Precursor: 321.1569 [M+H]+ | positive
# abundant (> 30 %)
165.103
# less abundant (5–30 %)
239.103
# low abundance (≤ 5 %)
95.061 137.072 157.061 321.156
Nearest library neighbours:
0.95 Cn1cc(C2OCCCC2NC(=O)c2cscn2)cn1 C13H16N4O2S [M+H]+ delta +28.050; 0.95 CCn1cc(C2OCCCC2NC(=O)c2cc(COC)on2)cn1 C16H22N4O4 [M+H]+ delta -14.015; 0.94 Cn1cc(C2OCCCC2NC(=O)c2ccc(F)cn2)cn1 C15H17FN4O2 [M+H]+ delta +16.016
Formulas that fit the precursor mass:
C10H23F3N4O2S (+0.8 ppm), C15H20N4O4 (+3.6 ppm), C12H24N4O4S (-6.9 ppm), C11H22FN6O2P (-9.3 ppm), C14H23F2N2O2P (+9.7 ppm); 33 CHNOPSFCl formulas within 10 ppm
Formula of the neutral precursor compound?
C15H20N4O4
SMILES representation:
n1(C)cc(C2OCCCC2NC(=O)c2cc(COC)on2)cn1
Name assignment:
5-(methoxymethyl)-N-[(2R,3S)-2-(1-methyl-1H-pyrazol-4-yl)oxan-3-yl]-1,2-oxazole-3-carboxamide
Instrument:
Bruker timsTOF Pro 2
Which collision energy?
20 eV
CCS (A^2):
178.6
